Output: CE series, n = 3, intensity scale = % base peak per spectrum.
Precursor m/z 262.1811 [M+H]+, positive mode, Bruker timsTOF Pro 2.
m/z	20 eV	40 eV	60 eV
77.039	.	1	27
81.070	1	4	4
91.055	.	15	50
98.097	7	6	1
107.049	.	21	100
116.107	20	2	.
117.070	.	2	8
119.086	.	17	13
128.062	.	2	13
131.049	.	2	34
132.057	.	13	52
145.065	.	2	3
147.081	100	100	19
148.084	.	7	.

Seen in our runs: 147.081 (C10H11O+) tops the low-energy scan, 107.049 (C7H7O+) tops the high-energy scan.
Formula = C16H23NO2
Smiles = Oc1ccc2c(c1)C(NC1CCCCC1O)CCC2
